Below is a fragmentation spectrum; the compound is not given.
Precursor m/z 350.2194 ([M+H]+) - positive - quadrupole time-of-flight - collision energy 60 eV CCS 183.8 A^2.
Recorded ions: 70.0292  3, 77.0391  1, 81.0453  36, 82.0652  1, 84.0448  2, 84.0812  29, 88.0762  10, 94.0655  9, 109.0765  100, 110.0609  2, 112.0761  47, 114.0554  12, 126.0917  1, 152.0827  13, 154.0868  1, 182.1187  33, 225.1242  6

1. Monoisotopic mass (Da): 349.2114
2. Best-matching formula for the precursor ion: C17H28N5O3+
3. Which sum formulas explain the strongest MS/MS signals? 182.1187 C10H16NO2+; 112.0761 C6H10NO+; 109.0765 C6H9N2+; 84.0812 C5H10N+; 81.0453 C4H5N2+
4. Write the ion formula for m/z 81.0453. C4H5N2+
5. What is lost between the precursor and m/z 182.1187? C7H12N4O
6. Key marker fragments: 84.0812 = tetrahydropyridinium (piperidine type)
7. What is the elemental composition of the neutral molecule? C17H27N5O3
8. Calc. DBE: 7
9. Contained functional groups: amide, urea, piperidine, morpholine, pyrazole
10. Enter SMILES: C1CN(C(=O)C2CCN(C(=O)NCCCn3cccn3)CC2)CCO1
